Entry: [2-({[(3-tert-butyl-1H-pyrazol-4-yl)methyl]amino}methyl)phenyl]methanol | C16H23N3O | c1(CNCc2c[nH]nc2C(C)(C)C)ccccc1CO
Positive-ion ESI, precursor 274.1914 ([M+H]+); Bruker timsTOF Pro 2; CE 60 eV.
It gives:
Strong, > 30 %: 95.0605 [C5H7N2+] 121.0767 [C7H9N2+] 122.0842 [C7H10N2+]. Medium, 5–30 %: 77.0385 [C6H5+] 80.0501 83.0602 [C4H7N2+] 91.0543 [C7H7+] 93.0698 [C7H9+].
